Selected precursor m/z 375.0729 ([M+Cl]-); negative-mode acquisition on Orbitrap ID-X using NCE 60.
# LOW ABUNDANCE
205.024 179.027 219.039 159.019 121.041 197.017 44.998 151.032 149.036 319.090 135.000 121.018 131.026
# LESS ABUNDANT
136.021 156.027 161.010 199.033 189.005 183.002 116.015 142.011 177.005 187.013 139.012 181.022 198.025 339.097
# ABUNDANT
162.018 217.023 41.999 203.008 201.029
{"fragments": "162.018 C6H3F3NO-; 156.027 C7H4F2NO-; 41.999 CNO-", "formula": "C16H15F3N2O3", "groups": "amide, alcohol, benzene ring, pyridine, trifluoromethyl", "smiles": "c1[nH]c(=O)c(C(F)(F)F)cc1C(=O)NCC(C)(O)c1ccccc1"}
